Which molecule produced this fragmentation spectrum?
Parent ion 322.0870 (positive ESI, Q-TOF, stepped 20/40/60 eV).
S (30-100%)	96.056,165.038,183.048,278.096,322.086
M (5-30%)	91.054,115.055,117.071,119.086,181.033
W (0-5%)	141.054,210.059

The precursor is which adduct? [M+H]+. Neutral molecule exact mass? 321.0783. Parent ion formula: C14H16N3O4S+. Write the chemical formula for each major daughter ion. 278.096 C13H16N3O2S+; 183.048 C9H11O2S+; 165.038 C9H9OS+. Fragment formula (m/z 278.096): C13H16N3O2S+. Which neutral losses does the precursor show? CO2 (carbon dioxide) to 278.096. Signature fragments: 91.054 = benzyl/tropylium. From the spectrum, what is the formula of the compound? C14H15N3O4S. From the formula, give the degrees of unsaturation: 9. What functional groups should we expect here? carboxylic acid, aniline nitrogen, sulfonamide, benzene ring, pyrazole. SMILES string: Cn1ncc(NS(=O)(=O)c2ccc3c(c2)CCC3)c1C(=O)O.
